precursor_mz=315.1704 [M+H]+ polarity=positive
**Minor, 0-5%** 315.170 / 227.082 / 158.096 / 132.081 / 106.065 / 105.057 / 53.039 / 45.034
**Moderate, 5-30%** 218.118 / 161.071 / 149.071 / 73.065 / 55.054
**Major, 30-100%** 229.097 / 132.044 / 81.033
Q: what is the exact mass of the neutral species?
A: 314.1630
Q: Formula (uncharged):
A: C18H22N2O3
Q: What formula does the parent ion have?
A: C18H23N2O3+
Q: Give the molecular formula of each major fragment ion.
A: 229.097 C13H13N2O2+; 218.118 C13H16NO2+; 161.071 C9H9N2O+; 149.071 C8H9N2O+; 132.044 C8H6NO+; 81.033 C5H5O+; 73.065 C4H9O+; 55.054 C4H7+
Q: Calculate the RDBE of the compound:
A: 9
Q: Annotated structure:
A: COC1CCN(c2ccc(C(=O)NCc3ccco3)cc2)CC1
Q: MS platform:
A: Orbitrap ID-X
Q: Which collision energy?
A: NCE 60%
